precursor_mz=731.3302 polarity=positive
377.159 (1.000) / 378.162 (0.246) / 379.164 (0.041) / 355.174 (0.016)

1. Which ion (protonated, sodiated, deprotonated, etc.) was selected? [2M+Na]+
2. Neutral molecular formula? C19H22N4O3
3. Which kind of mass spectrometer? Bruker timsTOF Pro 2
4. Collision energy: 20 eV
5. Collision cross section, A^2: 262.9
